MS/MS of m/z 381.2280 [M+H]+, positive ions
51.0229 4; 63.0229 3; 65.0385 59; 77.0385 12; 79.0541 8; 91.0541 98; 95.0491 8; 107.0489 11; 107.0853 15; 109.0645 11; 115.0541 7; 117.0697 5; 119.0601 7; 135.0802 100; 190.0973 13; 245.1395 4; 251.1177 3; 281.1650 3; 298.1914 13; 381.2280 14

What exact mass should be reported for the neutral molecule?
380.2212
Candidate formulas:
C22H28N4O2 (-1.3 ppm), C19H34F2O3S (+2.8 ppm), C16H34Cl2N6 (-3.9 ppm); 22 CHNOPSFCl formulas within 5 ppm
Give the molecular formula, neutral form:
C22H28N4O2
Q: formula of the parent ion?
C22H29N4O2+
Are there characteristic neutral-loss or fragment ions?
91.0541 = benzyl/tropylium; 77.0385 = phenyl
Q: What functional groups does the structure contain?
amide; secondary amine; benzene ring; pyridine; pyrrolidine
Compound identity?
N-CYCLOPROPYL-6-(3-{[(2-ETHOXYPHENYL)METHYL]AMINO}PYRROLIDIN-1-YL)PYRIDINE-3-CARBOXAMIDE
Putative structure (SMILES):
c1ccc(CNC2CCN(c3ccc(C(=O)NC4CC4)cn3)C2)c(OCC)c1
Instrument:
Orbitrap ID-X, MSn scans merged into one pseudo-MS2
Which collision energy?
merged NCE 20/30/40/60
